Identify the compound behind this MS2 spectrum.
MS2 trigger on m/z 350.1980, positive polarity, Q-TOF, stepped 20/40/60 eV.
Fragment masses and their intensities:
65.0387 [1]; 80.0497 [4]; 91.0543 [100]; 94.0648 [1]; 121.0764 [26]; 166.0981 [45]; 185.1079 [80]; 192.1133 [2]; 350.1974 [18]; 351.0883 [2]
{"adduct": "[M+H]+", "formula": "C20H23N5O", "groups": "urea; benzene ring; pyridine; pyrazole", "smiles": "CC(NC(=O)N(C)Cc1ccncc1)c1cnn(Cc2ccccc2)c1"}
